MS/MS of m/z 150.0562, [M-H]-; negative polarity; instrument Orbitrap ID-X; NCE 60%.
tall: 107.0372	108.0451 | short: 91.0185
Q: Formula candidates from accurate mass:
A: C8H9NO2 (+1.0 ppm)
Q: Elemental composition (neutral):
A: C8H9NO2
Q: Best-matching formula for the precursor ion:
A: C8H8NO2-
Q: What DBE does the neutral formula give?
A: 5
Q: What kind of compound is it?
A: Anilides
Q: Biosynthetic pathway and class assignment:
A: Alkaloids > Anthranilic acid alkaloids
Q: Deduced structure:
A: N(C(C)=O)c1ccccc1O
Q: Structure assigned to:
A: 2-Acetamidophenol
